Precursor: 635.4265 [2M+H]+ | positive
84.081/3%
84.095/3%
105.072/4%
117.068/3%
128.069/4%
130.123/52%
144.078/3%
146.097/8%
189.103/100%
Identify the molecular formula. C18H27N3O2. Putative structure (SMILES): CCOC1CCN(C(=O)NCC2Cc3ccccc3CN2)CC1. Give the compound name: 4-ethoxy-N-[(1,2,3,4-tetrahydroisoquinolin-3-yl)methyl]piperidine-1-carboxamide. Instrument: Bruker timsTOF Pro 2. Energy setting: 60 eV. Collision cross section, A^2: 258.7.
